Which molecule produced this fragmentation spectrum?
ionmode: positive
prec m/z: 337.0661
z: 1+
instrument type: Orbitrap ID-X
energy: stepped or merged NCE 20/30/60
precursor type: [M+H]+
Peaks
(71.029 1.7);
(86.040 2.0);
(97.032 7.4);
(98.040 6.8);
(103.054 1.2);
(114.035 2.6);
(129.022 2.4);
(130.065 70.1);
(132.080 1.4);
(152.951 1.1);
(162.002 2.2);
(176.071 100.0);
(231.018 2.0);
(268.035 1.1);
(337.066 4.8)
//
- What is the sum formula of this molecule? C15H13FN2O4S
- Structural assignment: O=C(O)C1Cc2ccccc2CN1S(=O)(=O)c1cncc(F)c1
- What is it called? (3S)-2-[(5-fluoropyridin-3-yl)sulfonyl]-1,2,3,4-tetrahydroisoquinoline-3-carboxylic acid
